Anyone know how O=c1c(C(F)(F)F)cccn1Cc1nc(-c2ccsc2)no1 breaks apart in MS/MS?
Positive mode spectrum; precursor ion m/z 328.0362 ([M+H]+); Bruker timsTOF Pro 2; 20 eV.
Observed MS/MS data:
Abundant, >30%: 176.0323, 204.0272. Low abundance, <5%: 148.0369.
CCS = 165.7
